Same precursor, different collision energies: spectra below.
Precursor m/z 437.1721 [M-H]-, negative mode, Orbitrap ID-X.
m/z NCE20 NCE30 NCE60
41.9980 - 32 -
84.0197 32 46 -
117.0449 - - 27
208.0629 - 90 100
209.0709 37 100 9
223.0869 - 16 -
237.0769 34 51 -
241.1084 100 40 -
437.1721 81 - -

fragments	41.9980 CNO-
formula	C25H22N6O2
smiles	COc1ccccc1-n1nnc(C(=O)NCCc2c[nH]c3ccccc23)c1-c1ccccn1
